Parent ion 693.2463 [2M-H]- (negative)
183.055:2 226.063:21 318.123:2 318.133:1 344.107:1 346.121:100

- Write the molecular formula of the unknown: C20H17N3O3
- Elemental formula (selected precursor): C40H33N6O6-
- Compound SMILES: Cc1cc(=O)[nH]c(-c2cccc(NC(=O)c3ccc4c(c3)COC4)c2)n1
- Instrument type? Bruker timsTOF Pro 2
- Which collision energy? 60 eV
- CCS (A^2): 267.5
